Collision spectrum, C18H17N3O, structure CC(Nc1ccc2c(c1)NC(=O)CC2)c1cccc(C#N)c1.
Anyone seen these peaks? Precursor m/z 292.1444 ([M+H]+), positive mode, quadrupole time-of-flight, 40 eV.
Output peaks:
mz,intensity
163.0875,100
162.0791,22
161.0716,14
146.0604,4
145.0772,14
134.0842,7
130.0657,100
121.0769,39
118.0655,4
110.0610,4
109.0763,26
106.0659,4
104.0506,8
103.0551,55
92.0508,3
77.0394,7
